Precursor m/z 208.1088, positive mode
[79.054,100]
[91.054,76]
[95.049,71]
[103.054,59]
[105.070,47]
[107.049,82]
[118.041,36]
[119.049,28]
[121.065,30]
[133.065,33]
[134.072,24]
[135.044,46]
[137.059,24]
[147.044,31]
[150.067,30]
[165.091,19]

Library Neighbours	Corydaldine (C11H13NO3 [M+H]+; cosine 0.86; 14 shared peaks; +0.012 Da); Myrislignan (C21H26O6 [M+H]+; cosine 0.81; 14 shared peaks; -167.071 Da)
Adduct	[M]+
Formula	C12H16O3
Fragments	135.044 C8H7O2+; 107.049 C7H7O+; 91.054 C7H7+
Class	Phenol ethers / Anisoles
Groups	methoxy, benzene ring
Smiles	CC=Cc1cc(OC)c(OC)cc1OC
Name	alpha-Asarone
Reported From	Acorus calamus, Acorus gramineus, Daucus carota and others
Instrument	Orbitrap ID-X
Collision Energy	NCE 60%
